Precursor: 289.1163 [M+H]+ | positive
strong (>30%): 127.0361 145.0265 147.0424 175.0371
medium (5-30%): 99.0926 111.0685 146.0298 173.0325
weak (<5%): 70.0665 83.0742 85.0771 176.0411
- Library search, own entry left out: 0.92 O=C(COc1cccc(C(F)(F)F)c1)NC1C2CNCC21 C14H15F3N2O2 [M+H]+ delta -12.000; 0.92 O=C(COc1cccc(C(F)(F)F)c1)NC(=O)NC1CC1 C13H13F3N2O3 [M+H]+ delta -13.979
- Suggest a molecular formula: C13H15F3N2O2
- Write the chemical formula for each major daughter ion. 175.0371 C8H6F3O+; 147.0424 C7H6F3+; 145.0265 C7H4F3+; 111.0685 C6H9NO+; 99.0926 C5H11N2+
- Groups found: amide; primary amine; benzene ring; pyrrolidine; trifluoromethyl
- Substance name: 1-[(3R)-3-aminopyrrolidin-1-yl]-2-[4-(trifluoromethyl)phenoxy]ethan-1-one
- Enter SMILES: NC1CCN(C(=O)COc2ccc(C(F)(F)F)cc2)C1
- Instrument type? Bruker timsTOF Pro 2
- Which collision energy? 40 eV
- Collision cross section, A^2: 167.6
